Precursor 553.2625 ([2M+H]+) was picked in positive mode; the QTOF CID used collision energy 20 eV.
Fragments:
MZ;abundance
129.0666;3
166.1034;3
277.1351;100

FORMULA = C15H17FN2O2
PRECURSOR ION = C30H35F2N4O4+
NAME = (2R)-N-{[1-(4-fluorophenyl)cyclopropyl]methyl}-5-oxopyrrolidine-2-carboxamide
SMILES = O=C1CCC(C(=O)NCC2(c3ccc(F)cc3)CC2)N1
